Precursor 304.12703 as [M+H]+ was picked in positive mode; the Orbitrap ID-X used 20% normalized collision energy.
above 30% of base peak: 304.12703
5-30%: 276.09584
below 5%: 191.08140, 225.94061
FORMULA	C13H16F3N3O2
FRAGMENTS	276.09584 C11H13F3N3O2+
SMILES	n1cn(CC(=O)N(C)CC(F)(F)F)c(=O)cc1C1CCC1
